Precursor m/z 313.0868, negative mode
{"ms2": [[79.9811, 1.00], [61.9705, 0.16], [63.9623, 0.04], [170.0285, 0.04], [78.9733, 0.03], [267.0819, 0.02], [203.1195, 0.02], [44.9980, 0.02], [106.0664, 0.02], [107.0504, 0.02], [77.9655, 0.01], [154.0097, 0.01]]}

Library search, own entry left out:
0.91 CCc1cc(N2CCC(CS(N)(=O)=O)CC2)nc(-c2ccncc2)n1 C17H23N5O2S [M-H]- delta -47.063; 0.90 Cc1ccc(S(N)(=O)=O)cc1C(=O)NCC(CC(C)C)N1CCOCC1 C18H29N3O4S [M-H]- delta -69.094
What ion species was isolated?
[M+HCOO]-
Molecular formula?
C12H16N2O3S
IHD?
6
Suggested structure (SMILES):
Cc1ccc(S(N)(=O)=O)c(C(=O)NCC2CC2)c1
MS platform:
Orbitrap ID-X
Which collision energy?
NCE 60
